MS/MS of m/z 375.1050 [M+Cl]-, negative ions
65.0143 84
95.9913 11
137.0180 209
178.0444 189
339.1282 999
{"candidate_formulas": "C18H20N4OS (-0.5 ppm), C12H19F3N4O4 (-0.7 ppm), C10H22ClFN8S (-1.4 ppm), C14H23ClF2N2O3 (-2.7 ppm), C16H27Cl2FO2 (-4.7 ppm); 30 CHNOPSFCl formulas within 5 ppm", "formula": "C18H20N4OS", "precursor_ion": "C18H20ClN4OS-", "fragments": "339.1282 C18H19N4OS-; 178.0444 C8H8N3S-; 65.0143 C3HN2-", "neutral_losses": "ClH (hydrogen chloride) to 339.1282", "smiles": "Cc1nc(C)c(-c2cc(C(=O)NCCCc3ccccc3)n[nH]2)s1", "instrument": "Orbitrap ID-X, MSn scans merged into one pseudo-MS2", "collision_energy": "stepped or merged NCE 15/20/40/60"}
